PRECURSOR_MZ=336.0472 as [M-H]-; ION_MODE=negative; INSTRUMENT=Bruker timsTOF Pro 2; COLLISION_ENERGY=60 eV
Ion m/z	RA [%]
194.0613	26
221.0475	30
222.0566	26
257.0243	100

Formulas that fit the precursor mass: C13H11N3O8 (-0.4 ppm), C16H16ClNO3S (+1.6 ppm), C17H8F5NO (+5.6 ppm), C9H16ClF3N3O3P (-7.5 ppm); 98 CHNOPSFCl formulas within 10 ppm
Which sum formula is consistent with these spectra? C16H16ClNO3S
Loss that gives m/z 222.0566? C2H7ClOS
Which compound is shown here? N-[4-chloro-3-(methanesulfinylmethyl)phenyl]-4-methoxybenzamide
Proposed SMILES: S(C)(=O)Cc1cc(NC(=O)c2ccc(OC)cc2)ccc1Cl
